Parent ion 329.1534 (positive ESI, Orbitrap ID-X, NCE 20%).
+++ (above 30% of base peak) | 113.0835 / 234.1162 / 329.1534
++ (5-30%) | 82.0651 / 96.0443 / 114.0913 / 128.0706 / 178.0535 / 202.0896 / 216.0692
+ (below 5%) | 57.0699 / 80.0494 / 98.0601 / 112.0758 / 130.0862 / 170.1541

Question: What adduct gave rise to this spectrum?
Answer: [M+H]+
Question: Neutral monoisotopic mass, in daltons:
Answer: 328.1457
Question: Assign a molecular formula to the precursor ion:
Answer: C15H25N2O4S+
Question: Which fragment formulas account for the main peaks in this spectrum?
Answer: 234.1162 C10H20NO3S+; 114.0913 C6H12NO+; 113.0835 C6H11NO+
Question: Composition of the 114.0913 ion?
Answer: C6H12NO+
Question: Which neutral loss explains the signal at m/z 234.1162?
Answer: C5H5NO
Question: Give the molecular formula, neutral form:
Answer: C15H24N2O4S
Question: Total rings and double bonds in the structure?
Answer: 5
Question: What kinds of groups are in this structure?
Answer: methoxy, sulfonamide, pyridine, pyrrolidine
Question: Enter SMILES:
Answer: COC1CC(COc2cccnc2)N(S(=O)(=O)CC(C)C)C1
